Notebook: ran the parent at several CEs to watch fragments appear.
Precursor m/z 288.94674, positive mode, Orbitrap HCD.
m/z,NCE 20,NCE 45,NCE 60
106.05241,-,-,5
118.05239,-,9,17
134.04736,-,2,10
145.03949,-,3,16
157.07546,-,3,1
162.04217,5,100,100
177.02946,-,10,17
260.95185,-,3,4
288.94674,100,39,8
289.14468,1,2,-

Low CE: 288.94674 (C8H6IN2O2+) most intense. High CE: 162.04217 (C8H6N2O2+) most intense.
ADDUCT: [M+H]+
FRAGMENTS: 162.04217 C8H6N2O2+, 145.03949 C8H5N2O+, 118.05239 C7H6N2+
FORMULA: C8H5IN2O2
SMILES: O=C(O)c1cnc2c(I)c[nH]c2c1
